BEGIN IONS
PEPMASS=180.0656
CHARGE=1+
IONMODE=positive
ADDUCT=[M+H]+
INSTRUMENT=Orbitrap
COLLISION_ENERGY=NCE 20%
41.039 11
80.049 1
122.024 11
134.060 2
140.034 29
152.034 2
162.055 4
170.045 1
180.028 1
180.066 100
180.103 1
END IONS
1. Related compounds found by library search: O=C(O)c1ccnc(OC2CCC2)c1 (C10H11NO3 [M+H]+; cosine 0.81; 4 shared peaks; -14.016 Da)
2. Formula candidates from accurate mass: C9H9NO3 (+0.4 ppm), C7H11F2NS (+1.7 ppm)
3. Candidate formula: C9H9NO3
4. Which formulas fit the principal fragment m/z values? 162.055 C9H8NO2+, 140.034 C6H6NO3+, 122.024 C6H4NO2+, 41.039 C3H5+
5. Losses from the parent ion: H2O (water) to 162.055
6. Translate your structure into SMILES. O=C(O)c1ccc(=O)n(C2CC2)c1
7. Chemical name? 1-cyclopropyl-6-oxo-1,6-dihydropyridine-3-carboxylic acid
